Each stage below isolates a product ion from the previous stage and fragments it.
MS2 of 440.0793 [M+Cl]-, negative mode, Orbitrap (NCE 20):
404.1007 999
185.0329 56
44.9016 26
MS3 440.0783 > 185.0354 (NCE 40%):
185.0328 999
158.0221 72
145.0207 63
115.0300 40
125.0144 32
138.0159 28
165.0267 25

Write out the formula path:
C20H15ClF4N3O2- -(C10H10ClF4N)-> C10H5N2O2-
Chemical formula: C20H15F4N3O2
2D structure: CC(O)(Cn1ccc2cc(F)ccc21)C(=O)Nc1ccc(C#N)c(C(F)(F)F)c1
Which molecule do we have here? (R)-UT-155
